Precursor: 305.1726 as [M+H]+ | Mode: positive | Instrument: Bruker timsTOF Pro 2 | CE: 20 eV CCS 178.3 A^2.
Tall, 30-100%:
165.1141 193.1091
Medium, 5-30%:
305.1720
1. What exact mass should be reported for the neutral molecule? 304.1648
2. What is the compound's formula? C14H20N6O2
3. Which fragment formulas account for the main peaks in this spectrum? 193.1091 C9H13N4O+, 165.1141 C8H13N4+
4. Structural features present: lactam; tertiary amine; piperazine; pyrazole
5. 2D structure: c1(CN2CCN(c3cnn(C)c3)C(=O)C2)nc(CCC)no1
